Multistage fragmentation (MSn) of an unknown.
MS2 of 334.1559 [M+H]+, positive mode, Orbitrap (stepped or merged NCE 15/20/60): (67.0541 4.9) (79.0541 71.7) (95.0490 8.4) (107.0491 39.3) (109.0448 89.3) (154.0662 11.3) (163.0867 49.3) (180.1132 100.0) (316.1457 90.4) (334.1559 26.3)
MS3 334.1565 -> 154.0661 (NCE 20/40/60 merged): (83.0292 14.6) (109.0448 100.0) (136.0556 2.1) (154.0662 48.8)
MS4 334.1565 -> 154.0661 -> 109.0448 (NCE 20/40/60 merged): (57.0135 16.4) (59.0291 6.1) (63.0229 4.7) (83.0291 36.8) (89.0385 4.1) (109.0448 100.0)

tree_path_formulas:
C17H21FN3O3+ -(C9H12N2O2)-> C8H9FNO+ -(CH3NO)-> C7H6F+
{"formula": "C17H20FN3O3", "smiles": "c1(C)noc(C2CC(O)C(CNC(=O)Cc3ccc(F)cc3)C2)n1"}
